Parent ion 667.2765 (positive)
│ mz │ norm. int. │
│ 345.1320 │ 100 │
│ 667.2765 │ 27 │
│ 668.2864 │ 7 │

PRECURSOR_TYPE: [2M+Na]+
What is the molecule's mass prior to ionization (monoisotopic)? 322.1430
Molecular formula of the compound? C18H18N4O2
Can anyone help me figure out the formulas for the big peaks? 345.1320 C18H18N4NaO2+
Instrument: Bruker timsTOF Pro 2
Collision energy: 20 eV
Collision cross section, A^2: 243.5
